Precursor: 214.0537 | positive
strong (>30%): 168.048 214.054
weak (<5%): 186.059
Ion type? [M+H]+
Formula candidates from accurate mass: C9H11NO3S (+2.2 ppm), C7H13F2NS2 (+3.2 ppm), C6H12FNO4S (-3.2 ppm); 5 CHNOPSFCl formulas within 5 ppm
Formula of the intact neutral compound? C9H11NO3S
Give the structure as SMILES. O=C(O)Cc1csc(C2CCOC2)n1
Instrument: Orbitrap ID-X
Collision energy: NCE 20
